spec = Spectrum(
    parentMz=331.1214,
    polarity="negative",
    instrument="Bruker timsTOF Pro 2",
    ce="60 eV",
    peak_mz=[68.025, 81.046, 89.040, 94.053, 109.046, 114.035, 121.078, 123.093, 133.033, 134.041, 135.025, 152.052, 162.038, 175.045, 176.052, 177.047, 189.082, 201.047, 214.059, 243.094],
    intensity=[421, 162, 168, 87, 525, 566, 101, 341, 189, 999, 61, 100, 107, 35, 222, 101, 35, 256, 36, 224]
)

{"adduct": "[M-H]-", "precursor_ion": "C16H16FN4O3-", "formula": "C16H17FN4O3", "name": "(3R,4S)-3-(4-fluoro-2-methylbenzamido)-4-(1H-1,2,3-triazol-1-yl)cyclopentane-1-carboxylic acid", "smiles": "O=C(O)C1CC(NC(=O)c2ccc(F)cc2C)C(n2ccnn2)C1"}
